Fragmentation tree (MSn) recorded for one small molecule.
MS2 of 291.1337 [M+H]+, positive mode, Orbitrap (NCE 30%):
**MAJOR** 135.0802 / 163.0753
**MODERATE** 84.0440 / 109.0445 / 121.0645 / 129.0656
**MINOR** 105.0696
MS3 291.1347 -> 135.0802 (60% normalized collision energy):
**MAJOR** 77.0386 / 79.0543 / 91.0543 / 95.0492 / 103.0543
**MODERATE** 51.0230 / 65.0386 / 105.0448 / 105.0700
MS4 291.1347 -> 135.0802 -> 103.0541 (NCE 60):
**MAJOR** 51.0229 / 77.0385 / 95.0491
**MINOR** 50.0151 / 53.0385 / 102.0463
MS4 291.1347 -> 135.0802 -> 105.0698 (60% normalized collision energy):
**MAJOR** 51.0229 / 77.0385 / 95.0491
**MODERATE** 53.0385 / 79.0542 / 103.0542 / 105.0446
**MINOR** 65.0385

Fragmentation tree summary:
C15H19N2O4+ -(C6H8N2O3)-> C9H11O+ -(CH4O)-> C8H7+
C15H19N2O4+ -(C6H8N2O3)-> C9H11O+ -(CH2O)-> C8H9+
Which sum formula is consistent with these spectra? C15H18N2O4
SMILES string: COc1cccc(CCC(=O)NC2CCC(=O)NC2=O)c1
